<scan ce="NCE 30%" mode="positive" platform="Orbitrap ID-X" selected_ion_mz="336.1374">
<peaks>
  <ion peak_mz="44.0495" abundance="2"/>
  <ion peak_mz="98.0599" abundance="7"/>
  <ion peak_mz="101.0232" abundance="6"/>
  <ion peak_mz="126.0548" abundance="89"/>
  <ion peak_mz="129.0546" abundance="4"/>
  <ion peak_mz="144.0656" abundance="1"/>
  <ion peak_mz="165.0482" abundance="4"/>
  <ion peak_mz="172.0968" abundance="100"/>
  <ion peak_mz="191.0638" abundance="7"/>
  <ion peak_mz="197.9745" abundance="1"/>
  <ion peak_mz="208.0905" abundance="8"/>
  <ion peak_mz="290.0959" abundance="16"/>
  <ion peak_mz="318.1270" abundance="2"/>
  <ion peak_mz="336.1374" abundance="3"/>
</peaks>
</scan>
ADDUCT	[M+H]+
FORMULA	C16H21N3O3S
SMILES	CCOC(=O)CCC(=O)NCCn1nc(-c2cccs2)cc1C
